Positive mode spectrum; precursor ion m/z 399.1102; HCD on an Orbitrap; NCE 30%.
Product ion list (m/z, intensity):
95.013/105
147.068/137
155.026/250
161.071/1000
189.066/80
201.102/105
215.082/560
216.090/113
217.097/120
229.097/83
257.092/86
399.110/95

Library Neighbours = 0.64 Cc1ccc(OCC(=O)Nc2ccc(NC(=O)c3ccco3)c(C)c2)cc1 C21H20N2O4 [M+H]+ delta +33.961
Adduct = [M+H]+
Formula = C21H19ClN2O4
Fragments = 257.092 C14H13N2O3+; 217.097 C12H13N2O2+; 216.090 C12H12N2O2+; 215.082 C12H11N2O2+; 201.102 C12H13N2O+; 161.071 C9H9N2O+; 155.026 C8H8ClO+; 95.013 C5H3O2+
Smiles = c1(C(=O)Nc2ccc(C)c(NC(=O)COc3ccc(Cl)cc3C)c2)ccco1
Name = N-(3-{[(4-chloro-2-methylphenoxy)acetyl]amino}-4-methylphenyl)-2-furamide
